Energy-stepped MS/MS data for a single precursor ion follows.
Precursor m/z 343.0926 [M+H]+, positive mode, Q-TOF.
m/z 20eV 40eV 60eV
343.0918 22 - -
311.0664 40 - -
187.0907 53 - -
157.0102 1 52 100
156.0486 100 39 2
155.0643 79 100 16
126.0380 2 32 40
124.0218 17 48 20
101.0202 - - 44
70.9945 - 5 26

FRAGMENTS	311.0664 C14H13F2N2O2S+, 124.0218 C6H6NS+, 101.0202 C5H3F2+
FORMULA	C15H16F2N2O3S
SMILES	COC(C)c1nc(CN(C)C(=O)c2c(O)cc(F)cc2F)cs1
